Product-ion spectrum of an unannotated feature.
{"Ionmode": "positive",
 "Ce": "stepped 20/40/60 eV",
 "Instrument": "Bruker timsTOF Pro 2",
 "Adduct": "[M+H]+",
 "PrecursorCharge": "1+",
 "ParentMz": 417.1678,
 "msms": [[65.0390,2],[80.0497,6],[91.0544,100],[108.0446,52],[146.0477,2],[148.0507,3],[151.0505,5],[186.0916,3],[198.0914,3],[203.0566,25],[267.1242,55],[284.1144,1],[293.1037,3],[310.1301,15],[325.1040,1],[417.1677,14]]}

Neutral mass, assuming [M+H]+: 417.1678 - 1.0073 = 416.1605 Da.
Got 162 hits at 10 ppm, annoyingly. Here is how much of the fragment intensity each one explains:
C19H21FN6O4 -0.7 ppm, 100%
C14H22ClFN10O2 +1.3 ppm, 100%
C20H25N4O4P -2.0 ppm, 100%
C22H20N6O3 +2.0 ppm, 100%
Fragment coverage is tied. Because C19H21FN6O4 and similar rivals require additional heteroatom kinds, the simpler C22H20N6O3 is chosen (+2.0 ppm; RDBE 16).
Main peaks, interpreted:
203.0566 C9H7N4O2+, loss of C13H14N2O
186.0916 C12H12NO+, loss of C10H9N5O2
151.0505 C7H7N2O2+, loss of C15H14N4O
108.0446 C6H6NO+, loss of C16H15N5O2
91.0544 C7H7+, loss of C15H14N6O3; benzyl/tropylium
80.0497 C5H6N+, loss of C17H15N5O3
ID: Cc1c(C(=O)NCc2cccnc2OCc2ccccc2)cnn1-c1ccc(=O)[nH]n1  FORMULA: C22H20N6O3
